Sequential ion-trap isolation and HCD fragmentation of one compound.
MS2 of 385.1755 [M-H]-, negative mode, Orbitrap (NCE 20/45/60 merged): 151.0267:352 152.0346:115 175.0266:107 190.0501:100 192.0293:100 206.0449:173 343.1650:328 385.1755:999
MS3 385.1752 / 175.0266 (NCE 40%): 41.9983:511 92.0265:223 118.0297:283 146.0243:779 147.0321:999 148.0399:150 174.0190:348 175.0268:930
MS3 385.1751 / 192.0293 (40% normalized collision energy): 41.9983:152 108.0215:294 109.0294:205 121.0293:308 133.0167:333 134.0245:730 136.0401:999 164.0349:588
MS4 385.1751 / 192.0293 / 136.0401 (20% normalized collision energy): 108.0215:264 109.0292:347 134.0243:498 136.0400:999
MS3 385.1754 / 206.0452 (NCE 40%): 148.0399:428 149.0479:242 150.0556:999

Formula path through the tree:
C21H25N2O5-, minus C12H20NO2 gives C9H5NO3-
C21H25N2O5-, minus C12H19NO gives C9H6NO4-, minus C2O2 gives C7H6NO2-
C21H25N2O5-, minus C11H17NO gives C10H8NO4-
Q: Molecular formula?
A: C21H26N2O5
Q: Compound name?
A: Olodaterol
Q: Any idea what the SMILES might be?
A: COc1ccc(CC(C)(C)NCC(O)c2cc(O)cc3c2OCC(=O)N3)cc1
